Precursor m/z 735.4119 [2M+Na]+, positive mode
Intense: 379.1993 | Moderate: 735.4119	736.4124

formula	C21H28N2O3
instrument	Bruker timsTOF Pro 2
collision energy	20 eV
ccs	262.1
